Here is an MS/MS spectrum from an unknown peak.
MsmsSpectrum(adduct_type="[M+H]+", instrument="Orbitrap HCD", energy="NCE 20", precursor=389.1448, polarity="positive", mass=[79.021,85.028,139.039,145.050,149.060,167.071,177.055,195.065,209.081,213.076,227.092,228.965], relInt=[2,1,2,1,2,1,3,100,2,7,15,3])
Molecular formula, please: C17H24O10. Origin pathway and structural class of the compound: Terpenoids > Monoterpenoids. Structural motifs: ester, ketone, alcohol, methoxy, glycoside. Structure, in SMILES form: COC(=O)C1=COC(OC2OC(CO)C(O)C(O)C2O)C2C(C)CC(=O)C12. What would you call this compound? Verbenalin. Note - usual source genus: Verbena.
